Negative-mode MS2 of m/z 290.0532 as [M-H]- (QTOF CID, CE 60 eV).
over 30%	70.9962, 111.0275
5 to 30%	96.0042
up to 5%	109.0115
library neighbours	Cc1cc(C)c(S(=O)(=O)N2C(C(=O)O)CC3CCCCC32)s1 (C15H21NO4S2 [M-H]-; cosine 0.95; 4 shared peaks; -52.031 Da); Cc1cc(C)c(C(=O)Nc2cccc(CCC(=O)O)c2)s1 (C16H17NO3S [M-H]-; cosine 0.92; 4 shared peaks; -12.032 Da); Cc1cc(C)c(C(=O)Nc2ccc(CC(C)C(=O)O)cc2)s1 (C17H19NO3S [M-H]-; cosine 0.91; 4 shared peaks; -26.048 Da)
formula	C11H17NO4S2
smiles	Cc1cc(C)c(S(=O)(=O)N(CC(=O)O)C(C)C)s1
